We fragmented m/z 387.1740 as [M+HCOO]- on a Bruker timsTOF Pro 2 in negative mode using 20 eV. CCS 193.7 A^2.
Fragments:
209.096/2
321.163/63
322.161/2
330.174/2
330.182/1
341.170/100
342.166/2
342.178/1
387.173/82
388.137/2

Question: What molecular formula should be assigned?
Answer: C17H24F2N2O3
Question: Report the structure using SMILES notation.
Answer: COc1ccc(CNC(=O)NCC2CCC(F)(F)CC2)cc1OC
